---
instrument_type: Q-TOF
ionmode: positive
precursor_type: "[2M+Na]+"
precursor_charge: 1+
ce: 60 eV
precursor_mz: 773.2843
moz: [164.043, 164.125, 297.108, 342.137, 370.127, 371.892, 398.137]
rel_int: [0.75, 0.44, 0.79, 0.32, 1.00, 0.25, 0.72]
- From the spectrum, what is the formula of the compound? C18H22ClN5O2
- Precursor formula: C36H44Cl2N10NaO4+
- What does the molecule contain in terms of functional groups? amide, benzene ring, aryl chloride
- Molecule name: 1-(carbamoylmethyl)-N-{[1-(3-chlorophenyl)cyclohexyl]methyl}-1H-1,2,3-triazole-4-carboxamide
- What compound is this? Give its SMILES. NC(=O)Cn1cc(C(=O)NCC2(c3cccc(Cl)c3)CCCCC2)nn1
